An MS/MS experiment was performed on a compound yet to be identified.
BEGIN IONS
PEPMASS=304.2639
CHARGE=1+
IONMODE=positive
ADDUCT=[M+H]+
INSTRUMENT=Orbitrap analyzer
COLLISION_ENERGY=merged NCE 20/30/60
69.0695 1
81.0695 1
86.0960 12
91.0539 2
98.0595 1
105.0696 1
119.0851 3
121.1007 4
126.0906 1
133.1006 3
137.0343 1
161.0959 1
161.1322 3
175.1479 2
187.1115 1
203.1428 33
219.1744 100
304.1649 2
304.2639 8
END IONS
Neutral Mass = 303.2562
Precursor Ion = C20H34NO+
Fragments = 219.1744 C15H23O+, 203.1428 C14H19O+, 121.1007 C9H13+, 119.0851 C9H11+, 86.0960 C5H12N+
Neutral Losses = C5H11N (piperidine) to 219.1744
Formula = C20H33NO
Rdbe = 5
Groups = phenol, tertiary amine, benzene ring, piperidine
Smiles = CC(C)(C)c1cc(CN2CCCCC2)cc(C(C)(C)C)c1O
